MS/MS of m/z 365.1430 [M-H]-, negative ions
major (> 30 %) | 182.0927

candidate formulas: C17H20F2N4O3 (-0.2 ppm), C14H21F3N4O4 (-3.3 ppm), C12H23FN6O4S (+4.7 ppm); 43 CHNOPSFCl formulas within 5 ppm
formula: C17H20F2N4O3
smiles: CC(NC(=O)N1CCC2(CC1)NC(=O)N(C)C2=O)c1cccc(F)c1F
instrument: Orbitrap ID-X
collision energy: NCE 20
